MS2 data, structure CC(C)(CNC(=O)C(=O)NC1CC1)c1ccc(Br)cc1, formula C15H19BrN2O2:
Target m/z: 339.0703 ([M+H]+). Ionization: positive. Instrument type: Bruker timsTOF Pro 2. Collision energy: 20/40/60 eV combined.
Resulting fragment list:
168.9653, 1.000
129.0663, 0.640 = C5H9N2O2+
211.0118, 0.261 = C10H12Br+
117.0700, 0.170 = C9H9+
339.0703, 0.165 = C15H20BrN2O2+
90.0466, 0.157
132.0931, 0.089 = C10H12+
104.0627, 0.078
89.0389, 0.058
256.0165, 0.056
182.9803, 0.038 = C8H8Br+
254.0175, 0.037 = C11H13BrNO+
182.9446, 0.033
115.0543, 0.031 = C9H7+
183.1150, 0.022
